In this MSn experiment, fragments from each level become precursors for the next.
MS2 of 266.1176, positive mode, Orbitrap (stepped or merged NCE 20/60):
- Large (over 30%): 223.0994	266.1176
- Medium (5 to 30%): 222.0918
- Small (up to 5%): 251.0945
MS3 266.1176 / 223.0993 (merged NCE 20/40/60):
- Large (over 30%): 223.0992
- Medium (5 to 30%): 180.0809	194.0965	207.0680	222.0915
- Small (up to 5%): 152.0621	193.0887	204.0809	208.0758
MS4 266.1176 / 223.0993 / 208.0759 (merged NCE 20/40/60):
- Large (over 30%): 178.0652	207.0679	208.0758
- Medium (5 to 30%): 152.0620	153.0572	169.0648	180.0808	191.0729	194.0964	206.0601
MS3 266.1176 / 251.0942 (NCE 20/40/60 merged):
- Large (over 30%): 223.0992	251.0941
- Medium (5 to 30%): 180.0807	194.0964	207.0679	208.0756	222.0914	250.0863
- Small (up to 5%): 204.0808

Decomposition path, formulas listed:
C17H16NO2+, minus C2H3O gives C15H13NO+, minus CH3 gives C14H10NO+
C17H16NO2+, minus CH3 gives C16H13NO2+
So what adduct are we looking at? [M+H]+. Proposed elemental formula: C17H15NO2. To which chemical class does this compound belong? Organoheterocyclic compounds > Quinolines and derivatives > Phenylquinolines. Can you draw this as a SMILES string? COc1ccc2c(-c3ccc(O)c(C)c3)ccnc2c1.
